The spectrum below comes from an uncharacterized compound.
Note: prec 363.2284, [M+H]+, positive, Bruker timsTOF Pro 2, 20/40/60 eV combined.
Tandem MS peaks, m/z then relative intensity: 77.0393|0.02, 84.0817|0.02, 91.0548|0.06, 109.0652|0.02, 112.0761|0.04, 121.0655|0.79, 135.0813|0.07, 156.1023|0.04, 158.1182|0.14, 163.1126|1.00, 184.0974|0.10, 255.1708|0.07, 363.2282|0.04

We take [M+H]+, so the intact neutral weighs 363.2284 - 1.0073 = 362.2211 Da.
Entry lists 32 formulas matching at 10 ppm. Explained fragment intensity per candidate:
C13H30N8O2S -0.3 ppm, 100%
C20H30N2O4 +1.6 ppm, 100%
C16H26N8O2 +9.0 ppm, 100%
Tie-break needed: C20H30N2O4 = C16H26N8O2 on fragment coverage. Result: C20H30N2O4 (+1.6 ppm, RDBE 7).
Assigned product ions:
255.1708 C13H23N2O3+, loss of C7H8O
184.0974 C9H14NO3+, loss of C11H17NO
163.1126 C11H15O+, loss of C9H16N2O3
158.1182 C8H16NO2+, loss of C12H15NO2
121.0655 C8H9O+, loss of C12H22N2O3
112.0761 C6H10NO+, loss of C14H21NO3
91.0548 C7H7+, loss of C13H24N2O4; benzyl/tropylium
Structure: CCOC(=O)C1CCN(C(=O)NC(c2ccc(OC)cc2)C(C)C)CC1 (C20H30N2O4).
